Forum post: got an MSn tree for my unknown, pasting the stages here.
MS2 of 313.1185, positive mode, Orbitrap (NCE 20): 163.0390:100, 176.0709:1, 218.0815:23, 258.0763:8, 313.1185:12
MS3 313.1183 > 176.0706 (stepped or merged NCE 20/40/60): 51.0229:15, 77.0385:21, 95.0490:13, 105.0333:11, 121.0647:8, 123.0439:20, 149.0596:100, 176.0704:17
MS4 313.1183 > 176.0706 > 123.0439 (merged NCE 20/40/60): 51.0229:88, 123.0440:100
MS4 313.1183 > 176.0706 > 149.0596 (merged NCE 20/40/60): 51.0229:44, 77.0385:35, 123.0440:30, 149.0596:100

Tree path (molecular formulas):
C17H17N2O4+ -(C7H7NO2)-> C10H10NO2+ -(C3H3N)-> C7H7O2+
C17H17N2O4+ -(C7H7NO2)-> C10H10NO2+ -(CHN)-> C9H9O2+
Adduct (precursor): [M+H]+. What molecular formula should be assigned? C17H16N2O4. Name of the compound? 4-{[1-(2,3-dihydro-1,4-benzodioxine-5-carbonyl)azetidin-3-yl]oxy}pyridine. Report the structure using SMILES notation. C1C(Oc2ccncc2)CN1C(=O)c1cccc2c1OCCO2.
